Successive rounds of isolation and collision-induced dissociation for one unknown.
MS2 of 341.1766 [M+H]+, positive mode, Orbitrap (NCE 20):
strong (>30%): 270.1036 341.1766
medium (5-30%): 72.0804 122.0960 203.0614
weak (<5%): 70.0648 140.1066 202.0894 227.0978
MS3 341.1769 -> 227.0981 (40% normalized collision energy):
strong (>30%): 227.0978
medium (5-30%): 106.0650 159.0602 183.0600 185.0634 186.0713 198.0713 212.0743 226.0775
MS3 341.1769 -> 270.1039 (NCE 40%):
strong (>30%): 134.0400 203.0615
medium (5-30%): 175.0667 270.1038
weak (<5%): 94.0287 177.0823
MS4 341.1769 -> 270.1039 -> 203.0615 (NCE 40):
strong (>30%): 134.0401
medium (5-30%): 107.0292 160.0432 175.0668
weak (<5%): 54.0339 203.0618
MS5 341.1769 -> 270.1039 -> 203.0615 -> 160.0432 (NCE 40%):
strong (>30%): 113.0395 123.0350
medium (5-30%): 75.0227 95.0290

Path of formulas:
C19H22FN4O+ -(C4H9N)-> C15H13FN3O+ -(C4H5N)-> C11H8FN2O+ -(C2H3O)-> C9H5FN2+
Top-ranked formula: C19H21FN4O
Identify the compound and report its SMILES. Cn1nc(-c2ccc(F)cc2)cc1C(=O)NCC#CCN1CCCC1
